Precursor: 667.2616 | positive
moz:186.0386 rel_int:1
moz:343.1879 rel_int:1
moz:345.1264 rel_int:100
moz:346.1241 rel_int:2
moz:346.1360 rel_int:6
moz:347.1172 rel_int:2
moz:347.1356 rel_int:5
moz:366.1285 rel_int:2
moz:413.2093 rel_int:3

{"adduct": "[2M+Na]+", "neutral_mass": "322.1351", "formula": "C16H22N2O3S", "instrument": "Bruker timsTOF Pro 2", "collision_energy": "stepped 20/40/60 eV", "ccs": "244.9"}
